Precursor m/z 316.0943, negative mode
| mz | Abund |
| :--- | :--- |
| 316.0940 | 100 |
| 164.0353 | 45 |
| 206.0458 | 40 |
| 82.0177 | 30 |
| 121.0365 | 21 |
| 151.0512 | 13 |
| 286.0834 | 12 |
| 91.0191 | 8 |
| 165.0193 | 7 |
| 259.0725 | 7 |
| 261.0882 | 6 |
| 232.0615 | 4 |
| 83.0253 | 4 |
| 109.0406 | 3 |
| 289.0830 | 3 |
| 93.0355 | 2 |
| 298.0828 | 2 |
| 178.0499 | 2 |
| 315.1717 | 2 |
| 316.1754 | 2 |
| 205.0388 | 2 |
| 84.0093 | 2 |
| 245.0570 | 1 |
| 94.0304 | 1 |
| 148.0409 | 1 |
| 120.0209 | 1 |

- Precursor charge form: [M-H]-
- Formula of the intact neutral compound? C15H15N3O5
- Main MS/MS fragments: 286.0834 C14H12N3O4-; 259.0725 C13H11N2O4-; 232.0615 C12H10NO4-; 206.0458 C10H8NO4-; 164.0353 C8H6NO3-; 151.0512 C7H7N2O2-; 91.0191 C6H3O-; 82.0177 C3H2N2O-
- Propose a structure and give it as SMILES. O=C(NC1COCC1Oc1cn[nH]c1)c1ccc2c(c1)OCO2
- Identify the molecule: N-[(3S,4S)-4-(1H-pyrazol-4-yloxy)oxolan-3-yl]-1,3-dioxaindane-5-carboxamide
- Which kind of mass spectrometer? Bruker timsTOF Pro 2
- CE: stepped 20/40/60 eV
- CCS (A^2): 173.5
